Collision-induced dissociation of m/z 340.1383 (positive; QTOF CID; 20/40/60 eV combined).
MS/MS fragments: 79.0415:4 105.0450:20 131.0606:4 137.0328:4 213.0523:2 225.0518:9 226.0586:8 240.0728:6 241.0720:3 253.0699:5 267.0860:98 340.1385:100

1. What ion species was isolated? [M+H]+
2. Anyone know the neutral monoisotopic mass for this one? 339.1307
3. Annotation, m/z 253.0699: C11H8F3N4+
4. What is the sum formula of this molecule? C15H16F3N5O
5. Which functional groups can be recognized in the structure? amide; aniline nitrogen; pyridine; pyrimidine; trifluoromethyl
6. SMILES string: CC(Nc1cc(C(F)(F)F)nc(-c2ccncc2)n1)C(=O)N(C)C
